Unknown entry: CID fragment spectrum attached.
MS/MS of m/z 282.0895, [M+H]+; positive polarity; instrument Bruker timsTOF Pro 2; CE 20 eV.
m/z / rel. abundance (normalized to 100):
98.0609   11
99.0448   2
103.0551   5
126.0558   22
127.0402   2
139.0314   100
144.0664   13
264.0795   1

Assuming [M+H]+, subtracting the adduct gives 282.0895 - 1.0073 = 281.0822 Da for the neutral.
31 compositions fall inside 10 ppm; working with C14H16ClNO3 (+1.3 ppm; RDBE 7).
Can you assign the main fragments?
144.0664 C6H10NO3+, loss of C8H7Cl
139.0314 C8H8Cl+, loss of C6H9NO3
126.0558 C6H8NO2+, loss of C8H9ClO
103.0551 C8H7+, loss of C6H10ClNO3
98.0609 C5H8NO+, loss of C9H9ClO2
Name: 1-{[(1R)-1-(3-chlorophenyl)ethyl]carbamoyl}cyclobutane-1-carboxylic acid; Formula: C14H16ClNO3; SMILES: CC(NC(=O)C1(C(=O)O)CCC1)c1cccc(Cl)c1
